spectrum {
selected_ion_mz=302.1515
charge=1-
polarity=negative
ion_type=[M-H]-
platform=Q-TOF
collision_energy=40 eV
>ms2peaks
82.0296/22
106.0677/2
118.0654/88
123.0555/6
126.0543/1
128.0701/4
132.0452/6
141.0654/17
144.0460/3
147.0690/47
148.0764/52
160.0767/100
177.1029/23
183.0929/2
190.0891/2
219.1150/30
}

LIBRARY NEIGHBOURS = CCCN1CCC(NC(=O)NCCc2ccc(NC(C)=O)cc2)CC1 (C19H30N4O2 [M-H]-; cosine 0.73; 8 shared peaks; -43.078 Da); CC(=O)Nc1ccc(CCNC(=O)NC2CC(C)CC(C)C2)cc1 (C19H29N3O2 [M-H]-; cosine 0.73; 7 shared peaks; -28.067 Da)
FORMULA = C16H21N3O3
PRECURSOR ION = C16H20N3O3-
SMILES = CC(=O)Nc1ccc(CCNC(=O)CC2CCC(=O)N2)cc1
